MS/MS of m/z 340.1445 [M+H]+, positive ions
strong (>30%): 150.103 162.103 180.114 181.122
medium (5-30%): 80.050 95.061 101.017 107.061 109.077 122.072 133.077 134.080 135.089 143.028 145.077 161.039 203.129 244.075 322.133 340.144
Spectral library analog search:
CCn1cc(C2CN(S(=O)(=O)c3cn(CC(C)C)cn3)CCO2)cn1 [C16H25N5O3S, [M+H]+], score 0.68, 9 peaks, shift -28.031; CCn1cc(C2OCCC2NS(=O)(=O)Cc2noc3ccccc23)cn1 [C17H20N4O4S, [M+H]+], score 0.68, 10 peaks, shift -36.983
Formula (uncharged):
C14H21N5O3S
Fragment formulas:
244.075 C9H14N3O3S+, 180.114 C9H14N3O+, 162.103 C9H12N3+, 150.103 C8H12N3+, 143.028 C5H7N2OS+, 109.077 C6H9N2+, 107.061 C6H7N2+, 80.050 C5H6N+
Rings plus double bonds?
7
Substructures:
sulfonamide; imidazole; pyrazole
Translate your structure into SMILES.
CCn1cc(C2OCCC2NS(=O)(=O)c2cn(C)c(C)n2)cn1
Which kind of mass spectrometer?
Bruker timsTOF Pro 2
Energy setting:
stepped 20/40/60 eV
CCS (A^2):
176.9
